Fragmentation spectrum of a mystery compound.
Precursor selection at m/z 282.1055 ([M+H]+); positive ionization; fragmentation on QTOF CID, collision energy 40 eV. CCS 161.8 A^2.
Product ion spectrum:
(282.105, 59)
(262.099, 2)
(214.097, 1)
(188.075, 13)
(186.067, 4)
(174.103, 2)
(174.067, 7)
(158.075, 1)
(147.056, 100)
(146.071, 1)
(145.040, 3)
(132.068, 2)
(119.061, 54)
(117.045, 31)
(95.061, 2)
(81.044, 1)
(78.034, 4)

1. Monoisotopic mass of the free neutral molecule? 281.0976
2. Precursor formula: C13H14F2N3O2+
3. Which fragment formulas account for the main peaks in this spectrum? 174.067 C9H8N3O+, 147.056 C8H7N2O+, 145.040 C8H5N2O+, 119.061 C7H7N2+, 117.045 C7H5N2+
4. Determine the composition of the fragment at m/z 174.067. C9H8N3O+
5. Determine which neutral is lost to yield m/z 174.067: C4H6F2O
6. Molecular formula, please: C13H13F2N3O2
7. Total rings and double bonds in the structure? 8
8. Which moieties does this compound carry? amide, pyridine, morpholine, imidazole
9. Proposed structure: O=C(c1ccc2nccn2c1)N1CCOC(C(F)F)C1
